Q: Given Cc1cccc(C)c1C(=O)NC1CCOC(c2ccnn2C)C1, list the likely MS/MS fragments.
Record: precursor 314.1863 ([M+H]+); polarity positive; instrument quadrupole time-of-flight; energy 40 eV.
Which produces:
83.049:117[C5H7O+] 83.060:68[C4H7N2+] 95.061:60[C5H7N2+] 105.070:334[C8H9+] 109.076:68[C6H9N2+] 121.076:280[C7H9N2+] 132.068:57[C8H8N2+] 133.065:999[C9H9O+] 135.092:145[C8H11N2+] 147.092:127[C9H11N2+] 165.103:162[C9H13N2O+]
CCS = 184.9
